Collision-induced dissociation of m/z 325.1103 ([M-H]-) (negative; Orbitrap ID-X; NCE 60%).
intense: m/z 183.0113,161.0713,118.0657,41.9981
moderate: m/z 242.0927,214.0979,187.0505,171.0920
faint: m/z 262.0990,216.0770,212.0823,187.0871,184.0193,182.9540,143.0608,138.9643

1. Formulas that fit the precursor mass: C9H19FN6O4S (+1.0 ppm), C10H20F5N2O2P (-2.1 ppm), C19H19ClN2O (-3.1 ppm), C14H16F2N4O3 (-4.5 ppm); 30 CHNOPSFCl formulas within 5 ppm
2. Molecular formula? C14H16F2N4O3
3. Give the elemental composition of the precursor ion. C14H15F2N4O3-
4. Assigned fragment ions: 242.0927 C13H12N3O2-; 216.0770 C11H10N3O2-; 214.0979 C12H12N3O-; 187.0505 C10H7N2O2-; 171.0920 C11H11N2-; 161.0713 C9H9N2O-; 118.0657 C8H8N-; 41.9981 CNO-
5. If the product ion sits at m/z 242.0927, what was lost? CH3F2NO
6. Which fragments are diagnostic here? 41.9981 = cyanate
7. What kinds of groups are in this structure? amide; imide; primary amine; urea; benzene ring
8. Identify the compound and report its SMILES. NC(CC(F)F)C(=O)Nc1ccc(C2CC(=O)NC(=O)N2)cc1
